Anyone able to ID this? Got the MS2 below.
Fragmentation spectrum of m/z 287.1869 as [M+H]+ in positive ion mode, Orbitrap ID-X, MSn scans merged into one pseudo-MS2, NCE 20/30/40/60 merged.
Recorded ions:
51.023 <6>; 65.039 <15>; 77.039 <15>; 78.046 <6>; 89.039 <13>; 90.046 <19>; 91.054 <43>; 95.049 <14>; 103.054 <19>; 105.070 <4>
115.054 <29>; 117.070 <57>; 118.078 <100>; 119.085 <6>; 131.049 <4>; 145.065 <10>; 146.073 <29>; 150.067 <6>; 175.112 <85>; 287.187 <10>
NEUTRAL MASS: 286.1794
PRECURSOR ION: C16H23N4O+
FRAGMENTS: 175.112 C12H15O+; 118.078 C9H10+; 117.070 C9H9+
DIAGNOSTIC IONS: 77.039 = phenyl
FORMULA: C16H22N4O
RDBE: 8
GROUPS: amide, benzene ring
SMILES: CCn1cnnc1NC(=O)c1ccc(C(C)(C)CC)cc1
NAME: N-(4-ethyl-4H-1,2,4-triazol-3-yl)-4-(2-methylbutan-2-yl)benzamide
